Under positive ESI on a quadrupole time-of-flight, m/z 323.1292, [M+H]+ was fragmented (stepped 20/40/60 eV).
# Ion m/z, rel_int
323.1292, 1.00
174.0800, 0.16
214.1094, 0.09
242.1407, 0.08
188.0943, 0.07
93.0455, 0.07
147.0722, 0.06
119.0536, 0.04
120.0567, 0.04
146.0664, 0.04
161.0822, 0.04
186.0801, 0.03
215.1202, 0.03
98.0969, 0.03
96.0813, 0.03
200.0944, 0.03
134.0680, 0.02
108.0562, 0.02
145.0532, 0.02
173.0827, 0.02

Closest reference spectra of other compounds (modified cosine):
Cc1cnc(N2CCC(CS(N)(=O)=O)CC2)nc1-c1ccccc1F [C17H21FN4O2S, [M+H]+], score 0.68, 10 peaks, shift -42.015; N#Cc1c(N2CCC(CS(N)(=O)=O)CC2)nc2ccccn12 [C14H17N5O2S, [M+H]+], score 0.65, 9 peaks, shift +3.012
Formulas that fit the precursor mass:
C13H18N6O2S (+2.3 ppm), C12H20ClFN4O3 (+3.5 ppm), C20H19ClN2 (-5.4 ppm), C10H14N10O3 (-9.7 ppm); 59 CHNOPSFCl formulas within 10 ppm
Which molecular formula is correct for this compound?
C13H18N6O2S
Unsaturation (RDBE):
8
Compound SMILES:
c1ccnn1-c1cncc(N2CCC(CS(N)(=O)=O)CC2)n1
